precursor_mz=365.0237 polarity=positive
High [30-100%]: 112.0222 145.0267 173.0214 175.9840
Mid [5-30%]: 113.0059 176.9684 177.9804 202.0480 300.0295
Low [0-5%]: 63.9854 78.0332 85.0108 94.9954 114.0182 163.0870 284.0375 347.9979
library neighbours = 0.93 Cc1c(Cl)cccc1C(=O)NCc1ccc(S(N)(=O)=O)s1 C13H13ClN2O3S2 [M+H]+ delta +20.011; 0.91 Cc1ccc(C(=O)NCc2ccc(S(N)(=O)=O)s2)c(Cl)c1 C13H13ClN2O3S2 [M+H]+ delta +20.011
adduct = [M+H]+
formula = C13H11F3N2O3S2
fragments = 347.9979 C13H9F3NO3S2+, 202.0480 C9H7F3NO+, 85.0108 C4H5S+
neutral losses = H3N (ammonia) to 347.9979
rdbe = 8
name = N-[(5-sulfamoylthiophen-2-yl)methyl]-3-(trifluoromethyl)benzamide
smiles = NS(=O)(=O)c1ccc(CNC(=O)c2cccc(C(F)(F)F)c2)s1
instrument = Bruker timsTOF Pro 2
collision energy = stepped 20/40/60 eV
ccs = 184.9
